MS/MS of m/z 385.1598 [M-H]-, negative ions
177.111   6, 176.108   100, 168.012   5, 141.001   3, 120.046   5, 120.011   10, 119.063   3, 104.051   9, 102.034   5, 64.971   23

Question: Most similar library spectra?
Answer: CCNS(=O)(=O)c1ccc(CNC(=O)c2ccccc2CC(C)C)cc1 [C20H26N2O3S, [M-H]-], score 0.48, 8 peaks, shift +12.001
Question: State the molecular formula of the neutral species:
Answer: C21H26N2O3S
Question: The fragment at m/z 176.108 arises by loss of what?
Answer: C10H11NO2S
Question: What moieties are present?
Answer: amide, sulfonamide, benzene ring
Question: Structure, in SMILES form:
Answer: CC(C)Cc1ccccc1C(=O)NCc1ccc(S(=O)(=O)NC2CC2)cc1
Question: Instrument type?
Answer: Bruker timsTOF Pro 2
Question: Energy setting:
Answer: 60 eV
Question: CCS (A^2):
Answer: 202.5
